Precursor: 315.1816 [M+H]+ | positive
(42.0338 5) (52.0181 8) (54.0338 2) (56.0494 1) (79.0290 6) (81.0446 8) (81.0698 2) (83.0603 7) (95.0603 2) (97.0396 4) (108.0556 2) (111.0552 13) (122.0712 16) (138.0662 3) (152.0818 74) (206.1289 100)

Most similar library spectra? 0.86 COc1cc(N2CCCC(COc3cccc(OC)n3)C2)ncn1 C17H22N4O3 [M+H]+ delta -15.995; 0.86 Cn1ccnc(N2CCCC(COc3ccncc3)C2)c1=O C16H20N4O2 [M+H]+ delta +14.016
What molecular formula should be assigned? C17H22N4O2
Give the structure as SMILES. C1CCC(COc2ccnc(C)c2)CN1c1nccnc1OC
Instrument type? Orbitrap ID-X, MSn scans merged into one pseudo-MS2
Collision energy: merged NCE 15/20/40/60
